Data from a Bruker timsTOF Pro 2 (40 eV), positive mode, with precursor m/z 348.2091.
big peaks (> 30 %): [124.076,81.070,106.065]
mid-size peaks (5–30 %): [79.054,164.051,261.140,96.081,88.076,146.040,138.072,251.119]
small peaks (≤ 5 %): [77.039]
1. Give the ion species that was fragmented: [M+H]+
2. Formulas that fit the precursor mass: C21H30ClNO (+0.7 ppm), C19H26FN3O2 (+2.6 ppm), C22H25N3O (+5.9 ppm), C14H29N5O3S (+7.8 ppm); 28 CHNOPSFCl formulas within 10 ppm
3. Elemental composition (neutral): C19H26FN3O2
4. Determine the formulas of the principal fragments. 164.051 C9H7FNO+, 124.076 C7H10NO+, 106.065 C7H8N+, 81.070 C6H9+, 79.054 C6H7+
5. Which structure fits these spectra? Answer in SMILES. O=C(NCC(c1ccccc1F)N1CCOCC1)N1CCC2CC2C1
6. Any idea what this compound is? N-[2-(2-fluorophenyl)-2-(morpholin-4-yl)ethyl]-3-azabicyclo[4.1.0]heptane-3-carboxamide
